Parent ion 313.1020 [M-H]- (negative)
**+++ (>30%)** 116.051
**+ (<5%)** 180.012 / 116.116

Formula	C17H18N2O2S
Fragments	180.012 C8H6NO2S-; 116.051 C8H6N-
Rdbe	10
Groups	nitrile; sulfonamide; benzene ring
Name	1-(4-cyanophenyl)-N-methyl-N-[(2-methylphenyl)methyl]methanesulfonamide
Smiles	Cc1ccccc1CN(C)S(=O)(=O)Cc1ccc(C#N)cc1
Instrument	Bruker timsTOF Pro 2
Collision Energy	20 eV
Ccs	174.1
